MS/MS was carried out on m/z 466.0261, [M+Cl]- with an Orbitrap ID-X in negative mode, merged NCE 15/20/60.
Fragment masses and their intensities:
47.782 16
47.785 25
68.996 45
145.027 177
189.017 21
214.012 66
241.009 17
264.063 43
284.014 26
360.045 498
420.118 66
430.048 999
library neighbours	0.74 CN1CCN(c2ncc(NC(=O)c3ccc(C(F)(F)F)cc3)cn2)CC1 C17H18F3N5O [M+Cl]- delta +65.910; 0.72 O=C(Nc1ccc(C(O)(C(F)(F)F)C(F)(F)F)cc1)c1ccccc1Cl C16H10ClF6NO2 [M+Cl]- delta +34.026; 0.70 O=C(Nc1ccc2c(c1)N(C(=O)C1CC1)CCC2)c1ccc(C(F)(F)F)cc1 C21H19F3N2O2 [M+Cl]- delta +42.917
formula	C17H10F9NO2
precursor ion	C17H10ClF9NO2-
fragments	430.048 C17H9F9NO2-; 214.012 C9H3F3NO2-; 145.027 C7H4F3-
smiles	O=C(Nc1ccc(C(O)(C(F)(F)F)C(F)(F)F)cc1)c1ccc(C(F)(F)F)cc1
